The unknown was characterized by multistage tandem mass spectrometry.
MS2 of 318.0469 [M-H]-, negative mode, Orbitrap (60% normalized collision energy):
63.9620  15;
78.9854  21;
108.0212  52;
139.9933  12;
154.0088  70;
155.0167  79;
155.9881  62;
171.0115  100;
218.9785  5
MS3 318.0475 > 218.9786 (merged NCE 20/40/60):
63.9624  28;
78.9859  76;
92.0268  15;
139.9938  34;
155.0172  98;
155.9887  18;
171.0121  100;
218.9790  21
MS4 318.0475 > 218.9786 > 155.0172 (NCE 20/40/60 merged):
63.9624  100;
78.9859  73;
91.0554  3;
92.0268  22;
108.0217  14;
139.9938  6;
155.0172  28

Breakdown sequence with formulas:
C12H16NO5S2- -(C5H9NO)-> C7H7O4S2- -(O2S)-> C7H7O2S-
1. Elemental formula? C12H17NO5S2
2. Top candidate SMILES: c1cc(S(=O)(=O)NC2(CO)CCC2)ccc1S(C)(=O)=O
